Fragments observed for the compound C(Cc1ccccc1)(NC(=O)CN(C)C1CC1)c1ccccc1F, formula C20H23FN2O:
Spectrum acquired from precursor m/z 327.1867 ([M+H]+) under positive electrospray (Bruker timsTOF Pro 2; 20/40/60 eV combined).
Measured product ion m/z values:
77.0394;5  84.0815;100(C5H10N+)  101.0392;12  103.0549;17  121.0453;21(C8H6F+)  129.1027;16(C6H13N2O+)  178.0781;27(C14H10+)  179.0856;32(C14H11+)  183.0608;17  184.0683;19  199.0922;54(C14H12F+)  327.1873;64(C20H24FN2O+)
